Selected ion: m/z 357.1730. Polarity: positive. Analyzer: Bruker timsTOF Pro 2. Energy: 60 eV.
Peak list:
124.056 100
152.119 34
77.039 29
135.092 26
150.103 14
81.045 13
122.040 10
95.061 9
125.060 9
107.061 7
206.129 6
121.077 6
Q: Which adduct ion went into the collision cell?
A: [M+H]+
Q: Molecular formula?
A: C19H21FN4O2
Q: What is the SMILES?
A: O=C(C1CC(=O)N(c2ccccc2F)C1)N1CCC(c2ccn[nH]2)CC1
